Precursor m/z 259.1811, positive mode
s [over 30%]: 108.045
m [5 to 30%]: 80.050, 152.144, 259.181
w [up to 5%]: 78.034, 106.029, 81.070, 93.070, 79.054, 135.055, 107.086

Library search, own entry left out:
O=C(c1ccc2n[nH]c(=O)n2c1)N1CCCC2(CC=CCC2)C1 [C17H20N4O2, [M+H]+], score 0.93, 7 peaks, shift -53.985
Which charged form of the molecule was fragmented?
[M+H]+
Formulas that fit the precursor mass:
C16H22N2O (+2.4 ppm), C14H27O2P (-4.0 ppm), C15H27ClO (-4.7 ppm), C11H22F4N2 (+7.4 ppm), C9H19FN8 (+8.3 ppm); 7 CHNOPSFCl formulas within 10 ppm
What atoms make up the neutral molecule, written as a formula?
C16H22N2O
Candidate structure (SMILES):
O=C(c1cccnc1)N1CCC(CC2CCCC2)C1
Instrument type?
Bruker timsTOF Pro 2
Collision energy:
40 eV
CCS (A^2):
174.3
